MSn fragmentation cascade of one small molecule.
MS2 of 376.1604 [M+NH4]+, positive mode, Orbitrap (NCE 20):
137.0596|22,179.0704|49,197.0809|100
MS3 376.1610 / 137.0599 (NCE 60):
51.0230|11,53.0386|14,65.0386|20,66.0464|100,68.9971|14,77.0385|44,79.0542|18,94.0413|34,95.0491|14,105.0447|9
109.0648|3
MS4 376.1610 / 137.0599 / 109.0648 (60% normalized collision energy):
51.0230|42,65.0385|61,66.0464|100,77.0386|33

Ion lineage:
C16H26NO9+, minus C8H17NO7 gives C8H9O2+, minus CO gives C7H9O+
{"formula": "C16H22O9", "smiles": "COc1ccc(CCC(=O)O)c(OC2OC(CO)C(O)C(O)C2O)c1"}
